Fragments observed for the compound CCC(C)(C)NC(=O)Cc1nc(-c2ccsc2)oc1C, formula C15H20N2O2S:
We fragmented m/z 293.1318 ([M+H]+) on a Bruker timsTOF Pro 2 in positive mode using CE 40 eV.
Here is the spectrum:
[110.0068[22];110.9906[7];178.0327[100] "C9H8NOS+";206.0282[24] "C10H8NO2S+"]
Ion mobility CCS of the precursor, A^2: 173.2
